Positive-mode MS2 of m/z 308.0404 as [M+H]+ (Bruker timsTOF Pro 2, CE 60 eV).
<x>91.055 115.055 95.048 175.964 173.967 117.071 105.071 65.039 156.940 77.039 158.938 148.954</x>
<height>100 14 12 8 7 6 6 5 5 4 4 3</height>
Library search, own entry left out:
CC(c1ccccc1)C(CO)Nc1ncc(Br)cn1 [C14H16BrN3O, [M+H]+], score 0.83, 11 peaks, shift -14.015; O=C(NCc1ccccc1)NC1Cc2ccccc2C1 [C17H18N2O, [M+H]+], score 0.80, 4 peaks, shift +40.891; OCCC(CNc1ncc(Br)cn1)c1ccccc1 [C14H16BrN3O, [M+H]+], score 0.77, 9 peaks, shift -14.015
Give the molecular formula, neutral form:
C13H14BrN3O
Diagnostic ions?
91.055 = benzyl/tropylium; 77.039 = phenyl
Sum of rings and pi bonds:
8
Structure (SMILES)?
OCC(Cc1ccccc1)Nc1ncc(Br)cn1
